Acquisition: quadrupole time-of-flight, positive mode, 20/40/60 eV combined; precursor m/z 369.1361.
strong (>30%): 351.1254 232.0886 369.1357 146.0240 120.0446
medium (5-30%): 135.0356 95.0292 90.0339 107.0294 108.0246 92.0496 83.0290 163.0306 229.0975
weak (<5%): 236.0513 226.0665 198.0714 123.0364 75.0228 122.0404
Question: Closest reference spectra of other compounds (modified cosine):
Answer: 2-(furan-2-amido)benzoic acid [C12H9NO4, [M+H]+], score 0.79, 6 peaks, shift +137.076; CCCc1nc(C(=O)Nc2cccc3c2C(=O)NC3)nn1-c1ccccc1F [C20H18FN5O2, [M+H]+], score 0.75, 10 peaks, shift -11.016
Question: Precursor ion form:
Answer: [M+H]+
Question: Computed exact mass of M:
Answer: 368.1285
Question: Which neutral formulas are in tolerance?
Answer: C19H17FN4O3 (+1.0 ppm), C13H24F4O5S (+2.1 ppm), C13H18FN8O2P (+3.8 ppm), C19H17F5N2 (-6.4 ppm), C9H18ClF5N8 (+6.8 ppm); 105 CHNOPSFCl formulas within 10 ppm
Question: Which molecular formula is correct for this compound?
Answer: C19H17FN4O3
Question: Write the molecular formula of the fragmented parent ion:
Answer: C19H18FN4O3+
Question: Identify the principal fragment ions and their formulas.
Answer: 351.1254 C19H16FN4O2+; 232.0886 C12H11FN3O+; 146.0240 C8H4NO2+
Question: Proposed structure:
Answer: CC(C)c1nc(C(=O)Nc2ccccc2C(=O)O)nn1-c1cccc(F)c1
